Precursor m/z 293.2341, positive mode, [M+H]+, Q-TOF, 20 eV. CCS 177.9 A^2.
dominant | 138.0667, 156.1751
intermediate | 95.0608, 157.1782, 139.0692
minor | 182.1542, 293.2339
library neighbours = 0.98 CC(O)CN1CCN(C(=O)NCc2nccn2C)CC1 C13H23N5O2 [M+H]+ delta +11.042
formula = C16H28N4O
fragments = 156.1751 C10H22N+, 138.0667 C6H8N3O+, 95.0608 C5H7N2+
rdbe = 5
groups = urea, piperidine, imidazole
smiles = CC(C)CCC1CCCCN1C(=O)NCc1nccn1C
